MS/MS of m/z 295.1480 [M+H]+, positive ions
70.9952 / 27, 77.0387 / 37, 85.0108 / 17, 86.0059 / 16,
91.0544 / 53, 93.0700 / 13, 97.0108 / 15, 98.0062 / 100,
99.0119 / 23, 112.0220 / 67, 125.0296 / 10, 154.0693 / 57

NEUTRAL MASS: 294.1402
FORMULA: C15H22N2O2S
FRAGMENTS: 154.0693 C8H12NS+; 112.0220 C5H6NS+; 98.0062 C4H4NS+; 86.0059 C3H4NS+; 77.0387 C6H5+
RDBE: 6
SMILES: C1(C(CO)CNC(=O)c2scnc2C2CCCC2)CC1
INSTRUMENT: Bruker timsTOF Pro 2
COLLISION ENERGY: 60 eV
CCS: 173.4
